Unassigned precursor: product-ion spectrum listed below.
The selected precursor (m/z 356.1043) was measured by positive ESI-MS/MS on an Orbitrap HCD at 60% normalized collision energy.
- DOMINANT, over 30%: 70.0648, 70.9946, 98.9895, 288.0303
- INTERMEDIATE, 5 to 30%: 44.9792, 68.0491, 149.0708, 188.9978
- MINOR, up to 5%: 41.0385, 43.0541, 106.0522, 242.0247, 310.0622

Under [M+H]+, neutral M equals 356.1043 - 1.0073 = 355.0970 Da.
There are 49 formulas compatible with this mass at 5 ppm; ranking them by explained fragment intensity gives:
C11H22N3O6PS +0.9 ppm, 85%
C16H16F3N3OS +1.1 ppm, 85%
C14H13N9OS +1.8 ppm, 85%
C10H18FN5O6S +2.4 ppm, 85%
Fragment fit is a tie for C16H16F3N3OS and C14H13N9OS. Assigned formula C16H16F3N3OS (+1.1 ppm, RDBE 9).
Key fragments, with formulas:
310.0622 C14H11F3N3S+, loss of C2H6O
288.0303 C15H8F2NOS+, loss of CH9FN2
242.0247 C11H7F3NS+, loss of C5H10N2O
70.0648 C4H8N+, loss of C12H9F3N2OS; pyrrolinium (proline/pyrrolidine immonium)
68.0491 C4H6N+, loss of C12H11F3N2OS
Possible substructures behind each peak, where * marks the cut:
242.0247 *c1nc(-c2ccc(C(F)(F)F)cc2)sc1C
68.0491 *C1CCN(*)C1
Taken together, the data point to Cc1sc(-c2ccc(C(F)(F)F)cc2)nc1C(=O)N1CCC(N)C1 (C16H16F3N3OS).
Similar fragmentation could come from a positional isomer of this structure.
